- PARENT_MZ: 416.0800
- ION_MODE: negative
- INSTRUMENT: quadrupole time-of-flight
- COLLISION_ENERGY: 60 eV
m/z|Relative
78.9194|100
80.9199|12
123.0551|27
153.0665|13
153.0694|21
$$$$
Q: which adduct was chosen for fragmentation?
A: [M-H]-
Q: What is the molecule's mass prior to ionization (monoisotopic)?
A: 417.0863
Q: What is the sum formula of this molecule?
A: C17H22BrF2N3O2
Q: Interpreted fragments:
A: 153.0665 C7H9N2O2-; 123.0551 C6H7N2O-; 78.9194 Br-
Q: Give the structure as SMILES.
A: O=C(NC1CCN(c2ccccc2Br)C1)C1COCCN1CC(F)F
